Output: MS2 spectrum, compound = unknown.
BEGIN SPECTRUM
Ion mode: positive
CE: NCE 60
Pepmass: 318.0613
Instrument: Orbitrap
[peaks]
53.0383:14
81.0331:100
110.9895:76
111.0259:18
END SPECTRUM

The [M+H]+ assignment implies a neutral mass of 318.0613 - 1.0073 = 317.0540 Da.
Accurate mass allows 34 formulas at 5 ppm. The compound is C16H15NO2S2 (-1.3 ppm, 10 rings plus double bonds).
Explaining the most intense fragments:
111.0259 C6H7S+, loss of C10H9NO2S
110.9895 C5H3OS+, loss of C11H13NOS
81.0331 C5H5O+, loss of C11H11NOS2
53.0383 C4H5+, loss of C12H11NO2S2
Proposed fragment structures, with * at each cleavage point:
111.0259 *CCc1cccs1
110.9895 *C(=O)c1cccs1
81.0331 *Cc1ccoc1
The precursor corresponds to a C16H15NO2S2 species with structure O=C(c1cccs1)N(CCc1cccs1)Cc1ccoc1.
